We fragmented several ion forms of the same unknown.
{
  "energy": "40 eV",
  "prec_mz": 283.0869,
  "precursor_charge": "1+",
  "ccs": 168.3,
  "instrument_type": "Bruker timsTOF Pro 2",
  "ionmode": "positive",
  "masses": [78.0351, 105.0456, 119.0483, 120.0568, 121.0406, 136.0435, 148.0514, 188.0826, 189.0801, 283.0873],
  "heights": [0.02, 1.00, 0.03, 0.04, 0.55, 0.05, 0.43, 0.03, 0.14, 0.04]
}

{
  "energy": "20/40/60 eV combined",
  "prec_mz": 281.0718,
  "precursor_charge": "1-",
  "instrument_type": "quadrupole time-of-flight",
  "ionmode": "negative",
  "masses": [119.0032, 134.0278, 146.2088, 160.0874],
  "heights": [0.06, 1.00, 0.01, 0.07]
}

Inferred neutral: 282.0796 from 283.0869 as [M+H]+; 282.0791 from 281.0718 as [M-H]-
1. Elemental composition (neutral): C11H14N4O3S
2. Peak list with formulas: from the [M+H]+ precursor, 148.0514 C7H6N3O+; 136.0435 C4H10NO2S+; 120.0568 C6H6N3+
3. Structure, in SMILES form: c1(-c2noc(C(C)(C)NS(C)(=O)=O)n2)ccncc1
